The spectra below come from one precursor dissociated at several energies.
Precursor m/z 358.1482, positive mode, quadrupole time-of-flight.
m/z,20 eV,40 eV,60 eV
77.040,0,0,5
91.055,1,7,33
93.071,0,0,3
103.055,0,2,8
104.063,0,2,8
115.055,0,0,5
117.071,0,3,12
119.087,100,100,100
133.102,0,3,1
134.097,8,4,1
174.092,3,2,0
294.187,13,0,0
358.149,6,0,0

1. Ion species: [M+H]+
2. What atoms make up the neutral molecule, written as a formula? C20H23NO3S
3. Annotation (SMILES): Cc1ccc(C)c(CS(=O)(=O)CC(=O)N2CCc3ccccc3C2)c1
4. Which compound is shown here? 2-[(2,5-dimethylphenyl)methanesulfonyl]-1-(1,2,3,4-tetrahydroisoquinolin-2-yl)ethan-1-one
